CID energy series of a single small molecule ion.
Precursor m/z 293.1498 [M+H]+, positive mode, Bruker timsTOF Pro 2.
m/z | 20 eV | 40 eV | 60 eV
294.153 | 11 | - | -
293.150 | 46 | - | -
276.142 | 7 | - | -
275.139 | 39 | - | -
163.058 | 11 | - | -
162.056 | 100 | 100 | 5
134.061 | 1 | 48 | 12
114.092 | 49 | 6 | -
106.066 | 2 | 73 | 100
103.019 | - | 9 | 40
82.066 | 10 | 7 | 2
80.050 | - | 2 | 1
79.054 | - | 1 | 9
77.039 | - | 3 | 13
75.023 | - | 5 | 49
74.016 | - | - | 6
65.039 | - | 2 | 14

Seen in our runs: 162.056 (C9H8NO2+) tops the low-energy scan, 106.066 (C7H8N+) tops the high-energy scan.
{"fragments": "275.139 C15H19N2O3+; 162.056 C9H8NO2+; 134.061 C8H8NO+; 114.092 C6H12NO+; 106.066 C7H8N+; 103.019 C7H3O+; 82.066 C5H8N+; 77.039 C6H5+", "formula": "C15H20N2O4", "smiles": "N1(C(=O)c2cccc(C(=O)NC)c2)CC(OC)CC1CO"}
